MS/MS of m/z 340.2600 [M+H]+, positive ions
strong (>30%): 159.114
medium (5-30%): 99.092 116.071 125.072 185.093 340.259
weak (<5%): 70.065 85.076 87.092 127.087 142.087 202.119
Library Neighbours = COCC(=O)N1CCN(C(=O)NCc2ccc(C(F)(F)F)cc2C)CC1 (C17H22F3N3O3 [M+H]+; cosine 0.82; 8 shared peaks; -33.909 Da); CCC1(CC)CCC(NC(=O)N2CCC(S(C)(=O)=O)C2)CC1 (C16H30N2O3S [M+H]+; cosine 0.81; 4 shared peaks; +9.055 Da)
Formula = C18H33N3O3
Fragments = 202.119 C8H16N3O3+, 185.093 C8H13N2O3+, 159.114 C7H15N2O2+, 125.072 C6H9N2O+, 116.071 C5H10NO2+, 99.092 C5H11N2+, 87.092 C4H11N2+, 70.065 C4H8N+
Groups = amide; methoxy; urea; piperazine
Smiles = C1(NC(=O)N2CCN(C(=O)COC)CC2)CCC(CC)(CC)CC1
Instrument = Bruker timsTOF Pro 2
Collision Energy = stepped 20/40/60 eV
Ccs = 187.8
